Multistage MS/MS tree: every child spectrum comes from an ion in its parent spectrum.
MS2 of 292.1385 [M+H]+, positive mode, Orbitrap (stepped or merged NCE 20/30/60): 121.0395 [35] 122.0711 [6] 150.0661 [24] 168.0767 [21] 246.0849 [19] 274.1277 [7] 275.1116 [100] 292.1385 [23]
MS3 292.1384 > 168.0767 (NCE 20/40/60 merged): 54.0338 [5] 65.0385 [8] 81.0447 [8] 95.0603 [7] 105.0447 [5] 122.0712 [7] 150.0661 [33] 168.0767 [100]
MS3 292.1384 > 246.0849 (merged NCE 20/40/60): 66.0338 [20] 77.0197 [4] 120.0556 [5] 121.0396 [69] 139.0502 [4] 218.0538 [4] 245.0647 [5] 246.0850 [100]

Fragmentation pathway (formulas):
C11H17F3N5O+ -(CH6N2)-> C10H11F3N3O+
formula	C11H16F3N5O
smiles	NCCC(NC(=O)c1n[nH]c2c1CNCC2)C(F)(F)F
